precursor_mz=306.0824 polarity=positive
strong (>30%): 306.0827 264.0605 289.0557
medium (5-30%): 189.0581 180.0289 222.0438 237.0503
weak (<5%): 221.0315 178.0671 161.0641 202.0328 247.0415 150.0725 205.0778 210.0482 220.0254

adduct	[M+H]+
neutral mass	305.0747
candidate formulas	C9H15ClF3N3O3 (-0.9 ppm), C7H11F4N5O4 (+1.3 ppm), C13H12FN5OS (+1.5 ppm), C7H14F3N5O3S (-6.0 ppm), C14H13FN3O2P (+7.2 ppm); 53 CHNOPSFCl formulas within 10 ppm
formula	C13H12FN5OS
precursor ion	C13H13FN5OS+
smiles	NC(N)=Nc1nc(-c2cc3c(cc2F)NC(=O)CC3)cs1
name	N''-[4-(7-fluoro-2-oxo-1,2,3,4-tetrahydroquinolin-6-yl)-1,3-thiazol-2-yl]guanidine
instrument	Bruker timsTOF Pro 2
collision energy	20/40/60 eV combined
ccs	173.3
